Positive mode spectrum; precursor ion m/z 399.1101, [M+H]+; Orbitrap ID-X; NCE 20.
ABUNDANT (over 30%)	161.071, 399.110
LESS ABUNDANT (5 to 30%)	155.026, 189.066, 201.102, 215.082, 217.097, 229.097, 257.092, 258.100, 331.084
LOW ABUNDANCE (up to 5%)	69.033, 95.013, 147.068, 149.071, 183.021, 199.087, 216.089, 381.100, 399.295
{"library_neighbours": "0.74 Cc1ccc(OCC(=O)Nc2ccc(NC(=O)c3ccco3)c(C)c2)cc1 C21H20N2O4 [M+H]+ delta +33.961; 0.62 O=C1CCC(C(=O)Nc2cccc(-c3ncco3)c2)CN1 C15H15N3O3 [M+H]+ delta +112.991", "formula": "C21H19ClN2O4", "precursor_ion": "C21H20ClN2O4+", "fragments": "331.084 C17H16ClN2O3+; 257.092 C14H13N2O3+; 229.097 C13H13N2O2+; 217.097 C12H13N2O2+; 215.082 C12H11N2O2+; 201.102 C12H13N2O+; 161.071 C9H9N2O+; 155.026 C8H8ClO+", "smiles": "Cc1ccc(NC(=O)c2ccco2)cc1NC(=O)COc1ccc(Cl)cc1C"}
